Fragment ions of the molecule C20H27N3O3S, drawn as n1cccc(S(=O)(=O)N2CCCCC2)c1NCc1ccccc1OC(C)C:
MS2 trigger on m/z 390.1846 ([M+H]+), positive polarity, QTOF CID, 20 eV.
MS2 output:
msms = [(107.049,0.31,"C7H7O+"),(149.097,1.00,"C10H13O+"),(254.096,0.09),(390.185,0.43,"C20H28N3O3S+")]
